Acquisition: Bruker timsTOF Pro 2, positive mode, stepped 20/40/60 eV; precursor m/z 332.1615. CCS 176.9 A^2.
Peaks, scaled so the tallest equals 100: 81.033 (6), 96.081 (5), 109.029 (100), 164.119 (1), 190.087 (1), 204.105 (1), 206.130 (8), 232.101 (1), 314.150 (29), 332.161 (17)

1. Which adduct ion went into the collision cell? [M+H]+
2. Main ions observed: 314.150 C17H20N3O3+; 206.130 C11H16N3O+; 109.029 C6H5O2+; 96.081 C6H10N+; 81.033 C5H5O+
3. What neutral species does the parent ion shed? H2O (water) to 314.150
4. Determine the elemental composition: C17H21N3O4
5. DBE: 9
6. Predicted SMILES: Cc1cc(C(=O)N2CCCC(O)(Cc3nc(C4CC4)no3)C2)co1
